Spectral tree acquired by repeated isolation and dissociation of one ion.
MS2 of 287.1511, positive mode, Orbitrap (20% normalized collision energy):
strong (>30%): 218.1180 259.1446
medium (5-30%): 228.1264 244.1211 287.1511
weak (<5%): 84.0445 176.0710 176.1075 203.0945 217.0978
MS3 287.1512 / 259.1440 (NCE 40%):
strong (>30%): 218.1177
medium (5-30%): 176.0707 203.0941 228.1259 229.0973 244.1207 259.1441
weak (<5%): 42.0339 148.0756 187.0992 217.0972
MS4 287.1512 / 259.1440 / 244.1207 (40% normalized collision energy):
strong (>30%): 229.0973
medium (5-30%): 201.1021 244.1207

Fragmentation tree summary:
C15H19N4O2+, minus N2 gives C15H19N2O2+, minus CH3 gives C14H16N2O2+
{"adduct": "[M+H]+", "formula": "C15H18N4O2", "name": "7-methoxy-1-(1-methyl-1H-1,2,3-triazole-4-carbonyl)-2,3,4,5-tetrahydro-1H-1-benzazepine", "smiles": "c1(OC)ccc2c(c1)CCCCN2C(=O)c1cn(C)nn1"}
